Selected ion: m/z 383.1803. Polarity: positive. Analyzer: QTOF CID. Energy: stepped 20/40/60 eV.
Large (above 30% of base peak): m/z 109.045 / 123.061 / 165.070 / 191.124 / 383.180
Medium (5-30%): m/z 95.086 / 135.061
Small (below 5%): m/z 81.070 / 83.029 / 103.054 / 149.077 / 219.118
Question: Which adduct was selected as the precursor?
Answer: [M+H]+
Question: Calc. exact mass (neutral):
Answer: 382.1726
Question: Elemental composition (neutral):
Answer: C19H27FN2O3S
Question: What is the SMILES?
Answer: CS(=O)(=O)NC1CCN(C(=O)C2(Cc3cccc(F)c3)CCCCC2)C1
